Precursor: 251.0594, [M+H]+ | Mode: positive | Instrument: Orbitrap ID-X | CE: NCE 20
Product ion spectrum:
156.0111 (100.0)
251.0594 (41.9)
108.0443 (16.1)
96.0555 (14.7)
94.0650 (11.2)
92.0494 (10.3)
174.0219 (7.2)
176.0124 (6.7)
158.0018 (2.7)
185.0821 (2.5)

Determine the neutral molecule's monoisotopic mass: 250.0524. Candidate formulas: C8H12FN2O4P (+1.0 ppm), C10H10N4O2S (-1.3 ppm), C11H16Cl2O2 (-2.4 ppm), C5H13F2N2O5P (-3.6 ppm); 16 CHNOPSFCl formulas within 5 ppm. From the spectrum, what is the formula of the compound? C10H10N4O2S. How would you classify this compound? Benzene and substituted derivatives / Benzenesulfonamides. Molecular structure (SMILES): Nc1ccc(S(=O)(=O)Nc2ncccn2)cc1. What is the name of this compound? sulfadiazine.
